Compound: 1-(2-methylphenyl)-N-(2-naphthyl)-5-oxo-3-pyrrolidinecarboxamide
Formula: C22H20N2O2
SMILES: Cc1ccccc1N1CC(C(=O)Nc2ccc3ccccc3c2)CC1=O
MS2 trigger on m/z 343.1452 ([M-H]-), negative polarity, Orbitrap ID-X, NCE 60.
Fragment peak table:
- w [<5%]: 41.003; 80.998; 106.066; 178.065; 180.081
- m [5-30%]: 41.998; 53.003; 153.070; 160.076; 181.052; 188.071; 194.060; 224.071
- s [>30%]: 142.065; 196.076
